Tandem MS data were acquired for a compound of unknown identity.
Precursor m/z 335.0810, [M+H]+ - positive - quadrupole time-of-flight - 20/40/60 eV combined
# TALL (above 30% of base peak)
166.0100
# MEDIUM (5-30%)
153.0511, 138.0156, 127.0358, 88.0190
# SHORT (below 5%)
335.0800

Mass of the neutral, [M+H]+ basis: 335.0810 - 1.0073 = 334.0737 Da
Formula: C17H10F4N2O, +2.4 ppm, RDBE 12 (one of 98 candidates at 10 ppm).
My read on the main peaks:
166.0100 C8H2F2NO+, loss of C9H9F2N
153.0511 C9H7F2+, loss of C8H4F2N2O
127.0358 C7H5F2+, loss of C10H6F2N2O
Pretty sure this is N#Cc1cc(F)c(C(=O)NC2CC2c2c(F)cccc2F)c(F)c1 - formula checks out as C17H10F4N2O.
